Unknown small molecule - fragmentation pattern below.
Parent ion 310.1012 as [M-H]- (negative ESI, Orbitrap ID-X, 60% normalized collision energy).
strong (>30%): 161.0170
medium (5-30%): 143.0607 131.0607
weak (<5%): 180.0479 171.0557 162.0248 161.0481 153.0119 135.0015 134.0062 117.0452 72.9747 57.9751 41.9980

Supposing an [M-H]- ion, M works out to 310.1012 + 1.0073 = 311.1085 Da.
A 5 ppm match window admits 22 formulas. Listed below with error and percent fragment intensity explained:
C16H19ClFNO2 -1.2 ppm, 79%
C17H17N3OS -2.4 ppm, 99%
C10H14FN9S +2.5 ppm, 92%
C11H16F3N3O4 -2.6 ppm, 79%
C9H16ClF2N7O +3.8 ppm, 79%
Peak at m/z 41.9980: consistent with CNO- from C17H17N3OS, impossible for C10H14FN9S.
Fragment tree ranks C17H17N3OS first (-2.4 ppm, RDBE 11).
Which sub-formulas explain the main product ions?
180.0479 C9H10NOS-, loss of C8H6N2
161.0170 C8H5N2S-, loss of C9H11NO
131.0607 C8H7N2-, loss of C9H9NOS
Proposed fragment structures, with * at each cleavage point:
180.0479 *SCC(=O)NCc1ccccc1
161.0170 *SCc1nc2ccccc2[nH]1
131.0607 *Cc1nc2ccccc2[nH]1
Structure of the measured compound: 2-[(1H-benzimidazol-2-ylmethyl)sulfanyl]-N-benzylacetamide, C17H17N3OS, O=C(CSCc1nc2ccccc2[nH]1)NCc1ccccc1.
Other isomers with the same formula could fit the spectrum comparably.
